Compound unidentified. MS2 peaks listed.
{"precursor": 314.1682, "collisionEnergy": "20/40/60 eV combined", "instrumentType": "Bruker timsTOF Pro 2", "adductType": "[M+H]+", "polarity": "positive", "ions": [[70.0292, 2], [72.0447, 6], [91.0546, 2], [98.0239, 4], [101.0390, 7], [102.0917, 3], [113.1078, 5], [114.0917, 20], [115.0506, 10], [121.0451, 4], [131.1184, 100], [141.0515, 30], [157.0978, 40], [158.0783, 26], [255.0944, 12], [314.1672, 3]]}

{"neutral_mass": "313.1602", "precursor_ion": "C15H22F2N3O2+", "fragments": "255.0944 C12H13F2N2O2+, 158.0783 C8H10F2N+, 157.0978 C7H13N2O2+, 141.0515 C8H7F2+, 131.1184 C6H15N2O+, 115.0506 C4H7N2O2+, 114.0917 C6H12NO+, 101.0390 C8H5+", "formula": "C15H21F2N3O2", "rdbe": "6", "smiles": "Fc1cccc(CCNC(=O)NCCC(=O)NC(C)C)c1F", "name": "3-({[2-(2,3-difluorophenyl)ethyl]carbamoyl}amino)-N-(propan-2-yl)propanamide"}
